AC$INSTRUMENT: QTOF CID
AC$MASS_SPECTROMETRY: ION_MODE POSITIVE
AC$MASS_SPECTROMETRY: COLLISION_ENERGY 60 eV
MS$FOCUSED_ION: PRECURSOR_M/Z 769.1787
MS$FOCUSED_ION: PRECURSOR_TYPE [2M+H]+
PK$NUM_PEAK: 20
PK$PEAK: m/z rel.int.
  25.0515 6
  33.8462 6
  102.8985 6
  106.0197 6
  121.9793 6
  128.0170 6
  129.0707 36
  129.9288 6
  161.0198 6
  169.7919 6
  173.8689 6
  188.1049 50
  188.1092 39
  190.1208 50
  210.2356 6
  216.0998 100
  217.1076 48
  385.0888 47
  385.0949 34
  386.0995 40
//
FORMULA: C16H15F3N4O2S
SMILES: c1cccc2c1CCC21CN(C(=O)Nc2nnc(C(F)(F)F)s2)CCO1
